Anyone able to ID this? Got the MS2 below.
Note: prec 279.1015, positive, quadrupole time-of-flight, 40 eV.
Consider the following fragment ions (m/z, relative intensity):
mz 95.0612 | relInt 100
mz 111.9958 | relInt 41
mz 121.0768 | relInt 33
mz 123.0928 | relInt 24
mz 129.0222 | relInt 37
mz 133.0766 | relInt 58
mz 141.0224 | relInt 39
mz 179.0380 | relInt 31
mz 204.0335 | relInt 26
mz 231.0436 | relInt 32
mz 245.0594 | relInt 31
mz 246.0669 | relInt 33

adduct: [M+H]+
formula: C13H15ClN4O
smiles: Cn1cc(C2OCCC2Nc2ncccc2Cl)cn1
